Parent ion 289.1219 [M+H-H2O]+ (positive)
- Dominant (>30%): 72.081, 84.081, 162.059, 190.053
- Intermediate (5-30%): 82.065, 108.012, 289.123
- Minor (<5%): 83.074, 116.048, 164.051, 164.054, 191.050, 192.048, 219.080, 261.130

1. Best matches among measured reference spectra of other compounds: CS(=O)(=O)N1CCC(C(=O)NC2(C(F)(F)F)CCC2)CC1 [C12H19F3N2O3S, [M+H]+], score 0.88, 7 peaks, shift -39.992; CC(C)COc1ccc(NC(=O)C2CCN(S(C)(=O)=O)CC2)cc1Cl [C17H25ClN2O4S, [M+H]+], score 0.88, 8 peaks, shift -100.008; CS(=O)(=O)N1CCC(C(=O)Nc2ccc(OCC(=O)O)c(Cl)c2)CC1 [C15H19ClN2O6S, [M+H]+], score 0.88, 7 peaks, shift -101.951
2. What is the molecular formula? C12H22N2O5S
3. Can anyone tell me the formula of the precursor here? C12H21N2O4S+
4. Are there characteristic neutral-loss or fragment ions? 84.081 = tetrahydropyridinium (piperidine type)
5. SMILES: CC(C)N(CC(=O)O)C(=O)C1CCN(S(C)(=O)=O)CC1
6. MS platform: Bruker timsTOF Pro 2
7. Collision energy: 20/40/60 eV combined
8. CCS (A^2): 158.9
